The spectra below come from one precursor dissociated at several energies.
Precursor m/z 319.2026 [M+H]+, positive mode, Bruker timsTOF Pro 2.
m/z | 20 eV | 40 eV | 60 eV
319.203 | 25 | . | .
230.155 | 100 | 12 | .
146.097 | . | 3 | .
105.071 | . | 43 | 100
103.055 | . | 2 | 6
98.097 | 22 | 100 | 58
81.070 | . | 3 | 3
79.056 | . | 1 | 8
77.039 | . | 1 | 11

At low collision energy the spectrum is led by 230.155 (C15H20NO+); at high energy, 105.071 (C8H9+) takes over.
1. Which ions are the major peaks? 230.155 C15H20NO+; 105.071 C8H9+; 98.097 C6H12N+; 77.039 C6H5+
2. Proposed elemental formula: C18H26N2O3
3. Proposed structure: Cc1ccc(CC(=O)N2CCCC(N(C)CC(=O)O)CC2)cc1
